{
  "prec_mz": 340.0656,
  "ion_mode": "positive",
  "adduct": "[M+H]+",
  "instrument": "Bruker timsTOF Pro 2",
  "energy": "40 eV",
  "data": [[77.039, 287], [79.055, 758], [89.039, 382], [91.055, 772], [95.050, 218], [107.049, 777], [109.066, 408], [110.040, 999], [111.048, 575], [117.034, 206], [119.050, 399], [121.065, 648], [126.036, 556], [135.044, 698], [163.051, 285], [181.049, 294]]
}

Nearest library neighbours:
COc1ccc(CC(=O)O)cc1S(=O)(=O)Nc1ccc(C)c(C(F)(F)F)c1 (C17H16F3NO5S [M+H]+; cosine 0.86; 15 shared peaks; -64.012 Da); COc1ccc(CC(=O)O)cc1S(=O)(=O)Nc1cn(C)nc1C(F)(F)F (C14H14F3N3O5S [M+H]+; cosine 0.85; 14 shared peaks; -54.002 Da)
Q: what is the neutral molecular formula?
C15H14FNO5S
SMILES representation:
COc1ccc(CC(=O)O)cc1S(=O)(=O)Nc1cccc(F)c1
